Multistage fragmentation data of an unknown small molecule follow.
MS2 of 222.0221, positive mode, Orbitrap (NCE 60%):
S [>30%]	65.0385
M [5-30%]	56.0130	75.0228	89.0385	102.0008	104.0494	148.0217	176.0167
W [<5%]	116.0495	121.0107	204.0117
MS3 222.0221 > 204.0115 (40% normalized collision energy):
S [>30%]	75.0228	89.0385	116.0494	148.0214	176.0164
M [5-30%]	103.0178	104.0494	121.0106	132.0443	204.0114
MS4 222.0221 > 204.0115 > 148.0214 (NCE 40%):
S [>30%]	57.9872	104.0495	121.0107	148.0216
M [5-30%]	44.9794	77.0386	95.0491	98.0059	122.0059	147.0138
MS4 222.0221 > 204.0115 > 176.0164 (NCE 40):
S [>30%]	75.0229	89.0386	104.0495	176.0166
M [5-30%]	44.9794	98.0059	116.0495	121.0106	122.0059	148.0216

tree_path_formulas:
C10H8NO3S+ -(H2O)-> C10H6NO2S+ -(C2O2)-> C8H6NS+
C10H8NO3S+ -(H2O)-> C10H6NO2S+ -(CO)-> C9H6NOS+
1. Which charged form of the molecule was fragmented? [M+H]+
2. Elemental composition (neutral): C10H7NO3S
3. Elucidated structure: c1cnc(Oc2cccc(C(=O)O)c2)s1
4. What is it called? 3-(1,3-thiazol-2-yloxy)benzoic acid
